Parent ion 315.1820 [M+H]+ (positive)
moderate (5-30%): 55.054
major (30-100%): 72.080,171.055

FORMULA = C17H22N4O2
PRECURSOR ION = C17H23N4O2+
FRAGMENTS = 171.055 C10H7N2O+; 72.080 C4H10N+; 55.054 C4H7+
GROUPS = amide, urea, benzene ring, indole, pyrrolidine
SMILES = CN(C)C(=O)Cn1ccc2cc(NC(=O)N3CCCC3)ccc21
INSTRUMENT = Orbitrap ID-X
COLLISION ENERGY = NCE 60%
